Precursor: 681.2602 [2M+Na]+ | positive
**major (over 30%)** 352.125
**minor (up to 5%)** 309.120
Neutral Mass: 329.1351
Formula: C15H18F3N3O2
Instrument: Bruker timsTOF Pro 2
Collision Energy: 60 eV
Ccs: 243.5
